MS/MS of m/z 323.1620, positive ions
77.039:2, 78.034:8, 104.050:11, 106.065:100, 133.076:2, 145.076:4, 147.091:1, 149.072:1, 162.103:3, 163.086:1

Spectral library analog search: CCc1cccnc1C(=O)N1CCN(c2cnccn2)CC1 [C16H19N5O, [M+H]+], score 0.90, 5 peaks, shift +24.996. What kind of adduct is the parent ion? [M+H]+. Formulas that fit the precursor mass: C15H27ClO5 (+0.1 ppm), C17H18N6O (+1.6 ppm), C9H22N8O3S (+3.6 ppm), C16H23ClN4O (-4.1 ppm); 40 CHNOPSFCl formulas within 10 ppm. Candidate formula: C17H18N6O. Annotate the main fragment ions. 145.076 C9H9N2+; 106.065 C7H8N+; 104.050 C7H6N+; 78.034 C5H4N+. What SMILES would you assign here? c1(-c2ccccc2)nnn(C(C)C(=O)NC(C)c2ccccn2)n1. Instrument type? Bruker timsTOF Pro 2. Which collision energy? 40 eV. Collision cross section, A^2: 180.2.
